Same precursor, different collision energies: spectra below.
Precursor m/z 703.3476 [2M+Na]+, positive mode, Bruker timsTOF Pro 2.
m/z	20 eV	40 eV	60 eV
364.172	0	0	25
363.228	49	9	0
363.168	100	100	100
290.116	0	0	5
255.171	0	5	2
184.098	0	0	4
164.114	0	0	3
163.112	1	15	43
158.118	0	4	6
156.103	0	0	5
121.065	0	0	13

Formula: C20H24N2O3
Smiles: Cc1ccc(NC(=O)COc2cc(C(=O)N(C)C)ccc2C)cc1C
